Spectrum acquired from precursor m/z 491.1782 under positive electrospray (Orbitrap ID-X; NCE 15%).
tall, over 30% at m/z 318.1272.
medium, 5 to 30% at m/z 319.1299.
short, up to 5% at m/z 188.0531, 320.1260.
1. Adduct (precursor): [M+H]+
2. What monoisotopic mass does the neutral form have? 490.1708
3. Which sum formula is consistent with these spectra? C23H30N4O4S2
4. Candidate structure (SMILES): CC(=O)NC(C(=O)N1CC(O)CC1C(=O)NCc1ccc(-c2scnc2C)cc1)C(C)(C)S
